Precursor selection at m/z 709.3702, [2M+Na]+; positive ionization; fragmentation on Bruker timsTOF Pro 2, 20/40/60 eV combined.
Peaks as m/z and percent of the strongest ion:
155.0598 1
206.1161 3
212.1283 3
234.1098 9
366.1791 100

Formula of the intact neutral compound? C19H25N3O3. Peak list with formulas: 366.1791 C19H25N3NaO3+. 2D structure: CCN(CC1CCOC1)C(=O)CCc1nc(-c2ccc(C)cc2)no1.
